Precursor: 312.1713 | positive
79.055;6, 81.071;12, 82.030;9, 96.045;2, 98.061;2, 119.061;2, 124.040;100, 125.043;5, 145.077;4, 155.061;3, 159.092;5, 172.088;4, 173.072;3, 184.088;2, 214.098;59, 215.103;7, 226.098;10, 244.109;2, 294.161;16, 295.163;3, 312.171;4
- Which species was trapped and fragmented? [M+H]+
- Based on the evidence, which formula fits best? C18H21N3O2
- Label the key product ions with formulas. 294.161 C18H20N3O+, 226.098 C13H12N3O+, 214.098 C12H12N3O+, 159.092 C10H11N2+, 124.040 C6H6NO2+, 82.030 C4H4NO+, 81.071 C6H9+, 79.055 C6H7+
- What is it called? N-(2-{2-azabicyclo[2.2.1]heptan-2-yl}phenyl)-2,5-dimethyl-1,3-oxazole-4-carboxamide
- Structure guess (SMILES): Cc1nc(C(=O)Nc2ccccc2N2CC3CCC2C3)c(C)o1
- MS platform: Bruker timsTOF Pro 2
- CE: 40 eV
- CCS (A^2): 172.9
